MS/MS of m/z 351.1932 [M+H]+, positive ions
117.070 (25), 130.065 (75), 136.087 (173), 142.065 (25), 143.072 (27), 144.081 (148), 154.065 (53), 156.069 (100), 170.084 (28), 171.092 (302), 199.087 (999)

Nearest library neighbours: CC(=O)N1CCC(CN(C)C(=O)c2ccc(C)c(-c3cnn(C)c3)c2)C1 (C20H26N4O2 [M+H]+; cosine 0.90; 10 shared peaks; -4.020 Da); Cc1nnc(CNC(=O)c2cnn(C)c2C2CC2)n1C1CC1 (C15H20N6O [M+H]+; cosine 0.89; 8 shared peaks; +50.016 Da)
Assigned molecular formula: C19H22N6O
Which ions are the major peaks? 199.087 C12H11N2O+; 171.092 C11H11N2+; 136.087 C7H10N3+
Detected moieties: amide; benzene ring; pyrazole
Give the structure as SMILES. Cc1nc2n(n1)CCCC2NC(=O)c1ccc(C)c(-c2cnn(C)c2)c1
Name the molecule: 4-methyl-3-(1-methyl-1H-pyrazol-4-yl)-N-{2-methyl-5H,6H,7H,8H-[1,2,4]triazolo[1,5-a]pyridin-8-yl}benzamide
MS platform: Bruker timsTOF Pro 2
CE: 40 eV
Collision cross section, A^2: 194.8
